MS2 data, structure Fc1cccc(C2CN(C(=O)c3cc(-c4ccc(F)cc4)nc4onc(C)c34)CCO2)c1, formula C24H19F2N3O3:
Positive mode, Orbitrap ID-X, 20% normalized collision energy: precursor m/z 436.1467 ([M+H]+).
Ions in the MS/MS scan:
ions = {255.0557: 15, 257.0719: 79, 283.0877: 100, 298.0988: 68, 299.0833: 15, 436.1465: 95}
